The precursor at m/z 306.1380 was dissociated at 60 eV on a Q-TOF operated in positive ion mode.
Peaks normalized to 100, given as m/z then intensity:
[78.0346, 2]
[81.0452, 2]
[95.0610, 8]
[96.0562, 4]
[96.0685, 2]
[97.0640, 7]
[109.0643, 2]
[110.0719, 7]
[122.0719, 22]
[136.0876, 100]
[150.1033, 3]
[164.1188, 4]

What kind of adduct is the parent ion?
[M+H]+
Formula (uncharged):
C16H20ClN3O
Propose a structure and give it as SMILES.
Cc1cc(Cl)ccc1OCCCc1nnc2n1CCCC2
